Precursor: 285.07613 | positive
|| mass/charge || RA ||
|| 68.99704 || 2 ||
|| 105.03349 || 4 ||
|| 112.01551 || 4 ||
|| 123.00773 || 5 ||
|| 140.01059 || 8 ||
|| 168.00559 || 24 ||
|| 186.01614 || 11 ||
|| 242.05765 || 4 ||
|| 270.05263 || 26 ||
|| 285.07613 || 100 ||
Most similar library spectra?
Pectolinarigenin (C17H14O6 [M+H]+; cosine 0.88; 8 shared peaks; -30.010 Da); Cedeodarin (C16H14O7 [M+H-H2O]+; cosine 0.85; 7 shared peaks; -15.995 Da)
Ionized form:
[M+H]+
Possible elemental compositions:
C12H8F4N4 (+1.2 ppm), C16H12O5 (+1.3 ppm), C10H18Cl2N2O3 (-2.1 ppm); 20 CHNOPSFCl formulas within 5 ppm
Which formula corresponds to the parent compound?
C16H12O5
Product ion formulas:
270.05263 C15H10O5+; 242.05765 C14H10O4+
What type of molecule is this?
Phenylpropanoids and polyketides > Flavonoids > O-methylated flavonoids
Structural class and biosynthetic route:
Shikimates and Phenylpropanoids / Flavonoids
Canonical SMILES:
COc1cc2oc(-c3ccccc3)cc(=O)c2c(O)c1O
Which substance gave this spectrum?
Negletein
Instrument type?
Orbitrap ID-X
Energy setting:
NCE 20/45/60 merged
